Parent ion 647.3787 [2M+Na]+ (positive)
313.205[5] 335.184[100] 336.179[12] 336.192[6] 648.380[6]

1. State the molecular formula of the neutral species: C18H24N4O
2. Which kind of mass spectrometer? Bruker timsTOF Pro 2
3. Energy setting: 20 eV
4. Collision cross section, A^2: 266.6
